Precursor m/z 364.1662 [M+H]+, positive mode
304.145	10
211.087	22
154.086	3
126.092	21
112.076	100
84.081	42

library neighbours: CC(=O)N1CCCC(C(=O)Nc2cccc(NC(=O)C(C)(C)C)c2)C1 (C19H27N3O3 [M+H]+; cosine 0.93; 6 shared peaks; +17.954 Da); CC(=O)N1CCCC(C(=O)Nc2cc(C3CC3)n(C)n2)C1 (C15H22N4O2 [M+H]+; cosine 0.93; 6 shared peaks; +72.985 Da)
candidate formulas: C21H21N3O3 (+1.7 ppm), C19H18FN7 (-5.1 ppm), C10H23F2N5O7 (+6.5 ppm); 69 CHNOPSFCl formulas within 10 ppm
formula: C21H21N3O3
fragments: 304.145 C19H18N3O+, 211.087 C13H11N2O+, 154.086 C8H12NO2+, 126.092 C7H12NO+, 112.076 C6H10NO+, 84.081 C5H10N+
diagnostic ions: 84.081 = tetrahydropyridinium (piperidine type)
groups: amide; benzene ring; piperidine
smiles: CC(=O)N1CCCC(C(=O)Nc2ccc(-c3nc4ccccc4o3)cc2)C1
name: 1-acetyl-N-[4-(1,3-benzoxazol-2-yl)phenyl]piperidine-3-carboxamide
instrument: Bruker timsTOF Pro 2
collision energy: 40 eV
ccs: 193.0
